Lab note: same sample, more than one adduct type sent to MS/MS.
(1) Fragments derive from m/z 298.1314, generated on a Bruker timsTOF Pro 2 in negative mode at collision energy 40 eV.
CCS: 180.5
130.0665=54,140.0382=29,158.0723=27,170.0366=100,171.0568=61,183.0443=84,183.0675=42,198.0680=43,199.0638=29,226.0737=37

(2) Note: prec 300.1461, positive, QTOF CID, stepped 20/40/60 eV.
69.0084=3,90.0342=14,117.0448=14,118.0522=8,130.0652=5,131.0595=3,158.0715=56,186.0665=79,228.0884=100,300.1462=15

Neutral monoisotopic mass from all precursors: 299.1387 from 298.1314 as [M-H]-; 299.1388 from 300.1461 as [M+H]+.
- Formula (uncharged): C15H17N5O2
- Note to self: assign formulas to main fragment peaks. from the [M+H]+ precursor, 228.0884 C11H10N5O+; 158.0715 C9H8N3+; 118.0522 C7H6N2+; 117.0448 C7H5N2+; 69.0084 C2HN2O+
- Known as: 3-(2-methoxypropan-2-yl)-5-[4-(5-methyl-4H-1,2,4-triazol-3-yl)phenyl]-1,2,4-oxadiazole
- What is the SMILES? COC(C)(C)c1noc(-c2ccc(-c3nnc(C)[nH]3)cc2)n1
